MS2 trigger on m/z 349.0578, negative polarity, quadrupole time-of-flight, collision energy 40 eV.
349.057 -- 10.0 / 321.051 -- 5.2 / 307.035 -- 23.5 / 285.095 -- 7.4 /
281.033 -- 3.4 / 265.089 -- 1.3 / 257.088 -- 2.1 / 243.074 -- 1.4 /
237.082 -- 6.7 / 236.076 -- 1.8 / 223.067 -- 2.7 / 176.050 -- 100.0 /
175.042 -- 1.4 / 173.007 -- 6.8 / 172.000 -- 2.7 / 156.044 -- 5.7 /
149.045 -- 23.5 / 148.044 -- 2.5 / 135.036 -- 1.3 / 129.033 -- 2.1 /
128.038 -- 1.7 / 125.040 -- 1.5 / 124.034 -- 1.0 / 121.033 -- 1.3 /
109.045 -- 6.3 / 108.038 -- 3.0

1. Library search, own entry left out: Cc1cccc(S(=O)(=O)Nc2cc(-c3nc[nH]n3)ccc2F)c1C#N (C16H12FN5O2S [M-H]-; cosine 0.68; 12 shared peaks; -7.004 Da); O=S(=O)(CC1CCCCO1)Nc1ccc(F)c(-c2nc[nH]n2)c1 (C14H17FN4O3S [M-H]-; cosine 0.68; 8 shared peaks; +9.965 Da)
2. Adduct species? [M-H]-
3. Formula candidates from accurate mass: C15H12F2N4O2S (+0.5 ppm), C21H10N4S (+7.0 ppm), C9H10F3N8O2P (+9.8 ppm); 132 CHNOPSFCl formulas within 10 ppm
4. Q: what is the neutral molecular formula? C15H12F2N4O2S
5. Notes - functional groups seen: aniline nitrogen, sulfonamide, benzene ring, aryl fluoride
6. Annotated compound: 3-fluoro-N-[2-fluoro-5-(1H-1,2,4-triazol-3-yl)phenyl]-4-methylbenzene-1-sulfonamide
7. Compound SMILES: Cc1ccc(S(=O)(=O)Nc2cc(-c3nc[nH]n3)ccc2F)cc1F
